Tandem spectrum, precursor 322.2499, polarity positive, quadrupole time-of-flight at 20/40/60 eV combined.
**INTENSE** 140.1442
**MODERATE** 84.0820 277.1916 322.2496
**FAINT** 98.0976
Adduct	[M+H]+
Formula	C18H31N3O2
Smiles	N(C)(C)C(CNC(=O)C1CCCCN1CCCC)c1ccco1
